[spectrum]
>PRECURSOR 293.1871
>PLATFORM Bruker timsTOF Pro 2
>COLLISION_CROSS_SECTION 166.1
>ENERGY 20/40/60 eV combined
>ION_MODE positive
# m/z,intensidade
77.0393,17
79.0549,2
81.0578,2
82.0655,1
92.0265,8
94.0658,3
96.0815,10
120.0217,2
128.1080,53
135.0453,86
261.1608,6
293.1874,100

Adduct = [M+H]+
Candidate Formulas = C16H24N2O3 (+3.9 ppm), C13H28N2O3S (-7.7 ppm), C11H22F2N6O (-8.5 ppm); 15 CHNOPSFCl formulas within 10 ppm
Formula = C16H24N2O3
Diagnostic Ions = 135.0453 = methylenedioxybenzyl or methoxybenzoyl, 77.0393 = phenyl
Groups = amide; methoxy; tertiary amine; benzene ring; pyrrolidine
Smiles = COc1ccccc1C(=O)N(C)CC1CC(OC)CN1C
